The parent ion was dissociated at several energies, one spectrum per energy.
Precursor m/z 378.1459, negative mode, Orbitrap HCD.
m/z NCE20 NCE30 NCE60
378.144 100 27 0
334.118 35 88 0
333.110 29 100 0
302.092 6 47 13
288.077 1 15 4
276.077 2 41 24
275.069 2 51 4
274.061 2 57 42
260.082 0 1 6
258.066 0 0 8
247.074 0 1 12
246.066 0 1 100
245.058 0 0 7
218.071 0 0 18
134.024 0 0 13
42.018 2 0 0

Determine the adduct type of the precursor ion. [M-H]-
Fragmentation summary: 334.118 C19H16N3O3-, 302.092 C18H12N3O2-, 288.077 C17H10N3O2-, 276.077 C16H10N3O2-, 274.061 C16H8N3O2-, 246.066 C15H8N3O-
Proposed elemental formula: C21H21N3O4
Class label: Benzodiazines
Translate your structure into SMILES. c1(OCCO)cc2c(Nc3cccc(C#C)c3)ncnc2cc1OCCOC
